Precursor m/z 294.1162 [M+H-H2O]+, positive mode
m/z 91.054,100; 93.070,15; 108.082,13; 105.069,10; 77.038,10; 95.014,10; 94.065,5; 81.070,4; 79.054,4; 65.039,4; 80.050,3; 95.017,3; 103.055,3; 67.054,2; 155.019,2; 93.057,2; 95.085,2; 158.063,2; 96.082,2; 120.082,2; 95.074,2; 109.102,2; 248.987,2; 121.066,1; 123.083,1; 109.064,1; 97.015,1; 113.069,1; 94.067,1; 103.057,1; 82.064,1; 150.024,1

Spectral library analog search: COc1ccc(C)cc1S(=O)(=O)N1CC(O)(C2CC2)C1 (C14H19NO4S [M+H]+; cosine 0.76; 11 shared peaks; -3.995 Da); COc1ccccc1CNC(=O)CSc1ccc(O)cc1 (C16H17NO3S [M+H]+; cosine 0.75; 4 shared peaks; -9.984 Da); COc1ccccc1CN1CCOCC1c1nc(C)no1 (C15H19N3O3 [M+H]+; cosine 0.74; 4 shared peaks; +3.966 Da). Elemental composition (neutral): C15H21NO4S. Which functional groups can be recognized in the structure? alcohol, sulfonamide, benzene ring. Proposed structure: Cc1cccc(S(=O)(=O)NC2CC(O)C23CCOCC3)c1. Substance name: N-[(1R,3R)-3-hydroxy-7-oxaspiro[3.5]nonan-1-yl]-3-methylbenzene-1-sulfonamide. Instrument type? Bruker timsTOF Pro 2. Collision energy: 40 eV. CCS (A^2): 161.6.
